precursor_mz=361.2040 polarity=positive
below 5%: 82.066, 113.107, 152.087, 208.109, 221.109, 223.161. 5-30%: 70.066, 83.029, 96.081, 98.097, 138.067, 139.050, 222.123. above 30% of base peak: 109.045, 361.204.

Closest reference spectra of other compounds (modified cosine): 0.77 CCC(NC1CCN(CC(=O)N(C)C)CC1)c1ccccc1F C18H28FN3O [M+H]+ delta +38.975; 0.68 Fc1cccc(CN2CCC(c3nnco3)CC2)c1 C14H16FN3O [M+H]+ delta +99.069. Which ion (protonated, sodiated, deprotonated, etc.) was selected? [M+H]+. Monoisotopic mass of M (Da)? 360.1962. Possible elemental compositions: C19H25FN4O2 (+1.6 ppm), C20H34Cl2O (-5.4 ppm), C9H29FN10S2 (-9.7 ppm); 52 CHNOPSFCl formulas within 10 ppm. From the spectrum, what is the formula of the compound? C19H25FN4O2. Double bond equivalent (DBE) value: 9. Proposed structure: COc1c(C(=O)NC2CCN(Cc3ccc(F)cc3)CC2)c(C)nn1C. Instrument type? Bruker timsTOF Pro 2. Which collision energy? stepped 20/40/60 eV. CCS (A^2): 189.7.
